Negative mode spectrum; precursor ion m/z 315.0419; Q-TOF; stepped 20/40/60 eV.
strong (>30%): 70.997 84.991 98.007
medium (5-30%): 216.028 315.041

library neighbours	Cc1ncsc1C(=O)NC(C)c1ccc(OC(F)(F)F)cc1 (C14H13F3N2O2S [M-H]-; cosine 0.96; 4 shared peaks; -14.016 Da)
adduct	[M-H]-
formula	C13H11F3N2O2S
groups	amide, benzene ring, thiazole, trifluoromethyl
smiles	Cc1ncsc1C(=O)NCc1ccccc1OC(F)(F)F
